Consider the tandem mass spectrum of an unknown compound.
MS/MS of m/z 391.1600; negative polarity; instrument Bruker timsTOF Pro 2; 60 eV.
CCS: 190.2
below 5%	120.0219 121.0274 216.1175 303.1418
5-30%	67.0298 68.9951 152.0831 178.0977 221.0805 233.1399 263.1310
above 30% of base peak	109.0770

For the [M+HCOO]- case the neutral comes to 391.1600 - 44.9982 = 346.1618 Da.
Elemental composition C15H21F3N4O2 (+0.4 ppm, RDBE 6), picked from 56 formulas within 10 ppm.
Candidate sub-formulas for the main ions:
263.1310 C13H16FN4O-, loss of C3H6F2O3
233.1399 C12H17N4O-, loss of C4H5F3O3
178.0977 C9H12N3O-, loss of C7H10F3NO3
152.0831 C7H10N3O-, loss of C9H12F3NO3
121.0274 C5H4F3-, loss of C11H18N4O4
109.0770 C6H9N2-, loss of C10H13F3N2O4
68.9951 CF3-, loss of C15H22N4O4
67.0298 C3H3N2-, loss of C13H19F3N2O4
This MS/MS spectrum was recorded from CC(=O)N1CC(NC(=O)c2cnn(C(C)C)c2)CCC1C(F)(F)F, which has the formula C15H21F3N4O2.
